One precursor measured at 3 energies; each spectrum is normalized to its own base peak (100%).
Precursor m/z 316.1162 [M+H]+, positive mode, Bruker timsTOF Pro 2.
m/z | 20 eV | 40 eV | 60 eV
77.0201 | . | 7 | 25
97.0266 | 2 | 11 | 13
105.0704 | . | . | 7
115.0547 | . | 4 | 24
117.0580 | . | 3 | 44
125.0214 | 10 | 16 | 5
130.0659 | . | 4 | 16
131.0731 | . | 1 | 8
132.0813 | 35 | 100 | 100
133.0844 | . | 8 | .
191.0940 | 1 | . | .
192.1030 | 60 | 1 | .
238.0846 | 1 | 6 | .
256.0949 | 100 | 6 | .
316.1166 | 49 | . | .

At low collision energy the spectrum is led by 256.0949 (C13H13F3NO+); at high energy, 132.0813 (C9H10N+) takes over.
{"fragments": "256.0949 C13H13F3NO+; 132.0813 C9H10N+; 130.0659 C6H9FNO+; 125.0214 C4H4F3O+; 117.0580 C5H8FNO+; 115.0547 C9H7+; 97.0266 C3H4F3+; 77.0201 C3H3F2+", "formula": "C15H16F3NO3", "smiles": "COC(=O)C1CCN(C(=O)CCC(F)(F)F)c2ccccc21"}
